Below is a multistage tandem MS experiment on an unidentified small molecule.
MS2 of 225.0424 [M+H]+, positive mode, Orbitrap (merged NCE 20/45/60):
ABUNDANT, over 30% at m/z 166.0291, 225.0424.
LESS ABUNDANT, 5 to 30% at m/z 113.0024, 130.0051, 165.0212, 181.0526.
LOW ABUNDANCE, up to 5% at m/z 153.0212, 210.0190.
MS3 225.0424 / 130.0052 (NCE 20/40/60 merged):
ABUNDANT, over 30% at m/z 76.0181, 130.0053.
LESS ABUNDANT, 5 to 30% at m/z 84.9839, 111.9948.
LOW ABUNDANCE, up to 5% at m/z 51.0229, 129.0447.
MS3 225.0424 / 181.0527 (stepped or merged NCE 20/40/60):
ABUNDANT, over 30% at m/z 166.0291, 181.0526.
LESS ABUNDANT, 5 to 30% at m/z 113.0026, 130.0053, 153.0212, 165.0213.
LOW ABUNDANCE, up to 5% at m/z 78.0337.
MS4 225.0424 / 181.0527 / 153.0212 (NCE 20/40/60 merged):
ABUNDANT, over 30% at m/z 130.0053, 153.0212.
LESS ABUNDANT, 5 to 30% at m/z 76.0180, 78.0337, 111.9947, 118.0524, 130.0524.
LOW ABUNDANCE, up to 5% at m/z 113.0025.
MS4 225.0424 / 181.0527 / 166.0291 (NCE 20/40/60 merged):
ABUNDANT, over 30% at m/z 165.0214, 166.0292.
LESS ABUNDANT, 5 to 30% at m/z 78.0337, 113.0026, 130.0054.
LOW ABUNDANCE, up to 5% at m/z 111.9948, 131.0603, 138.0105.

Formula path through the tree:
C10H10ClN2O2+, minus CO2 gives C9H10ClN2+, minus C2H4 gives C7H6ClN2+
C10H10ClN2O2+, minus CO2 gives C9H10ClN2+, minus CH3 gives C8H7ClN2+
Question: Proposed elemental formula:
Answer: C10H9ClN2O2
Question: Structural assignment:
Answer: CCc1nc2ccc(Cl)cn2c1C(=O)O
